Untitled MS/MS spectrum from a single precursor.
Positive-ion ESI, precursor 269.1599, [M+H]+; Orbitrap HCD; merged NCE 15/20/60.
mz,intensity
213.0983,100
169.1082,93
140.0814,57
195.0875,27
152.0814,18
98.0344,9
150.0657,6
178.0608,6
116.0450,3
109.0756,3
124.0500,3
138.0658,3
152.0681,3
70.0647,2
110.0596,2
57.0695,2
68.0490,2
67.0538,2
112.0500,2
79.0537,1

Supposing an [M+H]+ ion, M works out to 269.1599 - 1.0073 = 268.1526 Da.
5 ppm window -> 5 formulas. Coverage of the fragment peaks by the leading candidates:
C7H21ClN8O -0.2 ppm, 11%
C11H24O7 +1.6 ppm, 1%
C10H22F2N4S -2.6 ppm, 2%
C12H20N4O3 -3.4 ppm, 60%
Since C12H20N4O3 explains more fragment intensity than any rival, it was chosen (-3.4 ppm, RDBE 5).
Here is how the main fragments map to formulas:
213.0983 C8H13N4O3+, loss of butene (C4H8)
195.0875 C8H11N4O2+, loss of C4H10O
178.0608 C8H8N3O2+, loss of C4H13NO
169.1082 C7H13N4O+, loss of a Boc group, as isobutene + CO2 (C5H8O2)
152.0814 C7H10N3O+, loss of C5H11NO2
150.0657 C7H8N3O+, loss of C5H13NO2
140.0814 C6H10N3O+, loss of C6H11NO2
98.0344 C3H4N3O+, loss of C9H17NO2
Pieces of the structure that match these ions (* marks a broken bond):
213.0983 *OC(=O)N1CCCC(c2n[nH]c(=O)[nH]2)C1
195.0875 *C(=O)N1CCCC(c2n[nH]c(=O)[nH]2)C1
169.1082 *N1CCCC(c2n[nH]c(=O)[nH]2)C1
152.0814 *CCCC(C*)c1n[nH]c(=O)[nH]1
These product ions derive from CC(C)(C)OC(=O)N1CCCC(c2n[nH]c(=O)[nH]2)C1, molecular formula C12H20N4O3.
